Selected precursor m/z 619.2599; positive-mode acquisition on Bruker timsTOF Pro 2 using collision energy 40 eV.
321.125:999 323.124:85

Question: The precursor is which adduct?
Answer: [2M+Na]+
Question: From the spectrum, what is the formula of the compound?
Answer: C14H22N2O3S
